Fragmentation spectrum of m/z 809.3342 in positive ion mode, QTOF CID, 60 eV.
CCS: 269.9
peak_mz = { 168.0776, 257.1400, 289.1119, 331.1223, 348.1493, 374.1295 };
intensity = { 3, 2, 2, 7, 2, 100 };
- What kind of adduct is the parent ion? [2M+H]+
- what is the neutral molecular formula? C18H24N6O3S
- Present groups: amide, imide, urea, thioether, benzene ring, morpholine
- Elucidated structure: CCc1ccccc1-n1c(SCC(=O)NC(=O)NC)nnc1N1CCOCC1
